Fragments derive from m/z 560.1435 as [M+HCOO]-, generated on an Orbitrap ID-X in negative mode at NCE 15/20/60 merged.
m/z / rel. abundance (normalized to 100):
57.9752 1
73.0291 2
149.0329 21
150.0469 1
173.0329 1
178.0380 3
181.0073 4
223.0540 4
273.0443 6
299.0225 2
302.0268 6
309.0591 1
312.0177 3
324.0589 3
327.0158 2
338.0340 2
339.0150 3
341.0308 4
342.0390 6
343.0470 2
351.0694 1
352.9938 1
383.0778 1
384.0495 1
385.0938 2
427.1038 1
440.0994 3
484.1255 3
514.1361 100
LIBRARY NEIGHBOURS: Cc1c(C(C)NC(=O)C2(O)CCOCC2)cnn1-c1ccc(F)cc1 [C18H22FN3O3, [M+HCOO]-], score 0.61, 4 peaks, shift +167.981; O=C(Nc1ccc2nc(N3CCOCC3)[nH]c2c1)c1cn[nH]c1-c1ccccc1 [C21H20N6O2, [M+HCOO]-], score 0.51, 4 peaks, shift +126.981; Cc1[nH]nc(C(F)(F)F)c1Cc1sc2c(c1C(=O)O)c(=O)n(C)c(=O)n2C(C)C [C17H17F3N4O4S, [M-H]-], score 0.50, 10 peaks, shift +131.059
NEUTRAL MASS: 515.1450
FORMULA: C21H24F3N5O5S
FRAGMENTS: 514.1361 C21H23F3N5O5S-; 149.0329 C5H4F3N2-
GROUPS: amide; alcohol; thiophene; pyrazole; pyrimidine; trifluoromethyl
SMILES: c1(C(F)(F)F)n[nH]c(C)c1Cc1sc2c(c1C(=O)N1CC(C)(O)CO1)c(=O)n(C)c(=O)n2C(C)C
